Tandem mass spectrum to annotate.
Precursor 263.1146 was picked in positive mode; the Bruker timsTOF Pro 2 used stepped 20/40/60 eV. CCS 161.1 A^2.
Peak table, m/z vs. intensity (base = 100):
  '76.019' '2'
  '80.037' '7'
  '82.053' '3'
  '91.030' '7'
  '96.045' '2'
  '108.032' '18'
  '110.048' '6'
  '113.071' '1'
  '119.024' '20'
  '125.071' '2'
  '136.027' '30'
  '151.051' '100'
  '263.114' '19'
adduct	[M+H]+
formula	C12H14N4O3
name	1-(6-methoxypyridin-3-yl)-3-[(3-methyl-1,2-oxazol-5-yl)methyl]urea
smiles	COc1ccc(NC(=O)NCc2cc(C)no2)cn1
